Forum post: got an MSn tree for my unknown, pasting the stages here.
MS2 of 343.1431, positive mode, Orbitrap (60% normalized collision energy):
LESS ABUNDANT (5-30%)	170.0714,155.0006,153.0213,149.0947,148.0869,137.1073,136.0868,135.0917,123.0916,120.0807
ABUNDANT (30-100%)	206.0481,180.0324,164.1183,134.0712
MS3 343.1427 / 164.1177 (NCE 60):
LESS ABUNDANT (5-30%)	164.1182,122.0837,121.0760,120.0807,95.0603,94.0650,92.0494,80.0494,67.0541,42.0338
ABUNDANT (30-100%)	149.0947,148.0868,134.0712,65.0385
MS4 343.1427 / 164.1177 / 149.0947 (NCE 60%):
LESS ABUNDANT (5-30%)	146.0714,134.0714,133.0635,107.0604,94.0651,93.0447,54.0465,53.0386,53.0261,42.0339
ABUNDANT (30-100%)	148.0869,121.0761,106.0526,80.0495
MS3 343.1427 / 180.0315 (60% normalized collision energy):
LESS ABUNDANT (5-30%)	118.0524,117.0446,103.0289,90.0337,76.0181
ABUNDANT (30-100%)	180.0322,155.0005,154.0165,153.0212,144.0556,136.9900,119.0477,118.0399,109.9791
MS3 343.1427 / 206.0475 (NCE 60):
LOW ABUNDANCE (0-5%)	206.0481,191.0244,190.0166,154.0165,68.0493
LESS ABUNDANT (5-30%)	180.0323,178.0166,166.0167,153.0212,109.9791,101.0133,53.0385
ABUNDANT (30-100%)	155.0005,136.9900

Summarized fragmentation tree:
C17H20ClN6+, minus C8H6ClN3 gives C9H14N3+, minus CH3 gives C8H11N3+
C17H20ClN6+, minus C9H13N3 gives C8H7ClN3+
C17H20ClN6+, minus C7H11N3 gives C10H9ClN3+
- Precursor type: [M+H]+
- Best-fit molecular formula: C17H19ClN6
- Top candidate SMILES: Clc1cc(C#N)cnc1N1CCN(c2ncnc(C)c2CC)CC1
